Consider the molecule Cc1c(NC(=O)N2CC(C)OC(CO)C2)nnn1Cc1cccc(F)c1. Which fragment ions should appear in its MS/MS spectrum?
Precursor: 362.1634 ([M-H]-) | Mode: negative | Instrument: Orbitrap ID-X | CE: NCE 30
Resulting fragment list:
x:41.9981; y:116; ion:CNO- | x:43.0185; y:146; ion:C2H3O- | x:59.0133; y:732; ion:C2H3O2- | x:68.0501; y:62; ion:C4H6N- | x:81.0453; y:153; ion:C4H5N2- | x:94.0657; y:240; ion:C6H8N- | x:95.0297; y:197; ion:C6H4F- | x:100.0763; y:410; ion:C5H10NO- | x:109.0455; y:69; ion:C7H6F- | x:112.0763; y:191; ion:C6H10NO- | x:130.0869; y:61; ion:C6H12NO2- | x:175.0671; y:247; ion:C10H8FN2- | x:176.0511; y:82 | x:177.0827; y:999 | x:203.0620; y:484 | x:334.1568; y:88
